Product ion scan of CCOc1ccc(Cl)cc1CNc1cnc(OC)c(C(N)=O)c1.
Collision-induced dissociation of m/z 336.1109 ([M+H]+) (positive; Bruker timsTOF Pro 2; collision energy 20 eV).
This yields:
strong (>30%): 169.042 180.077 336.111
medium (5-30%): 319.085
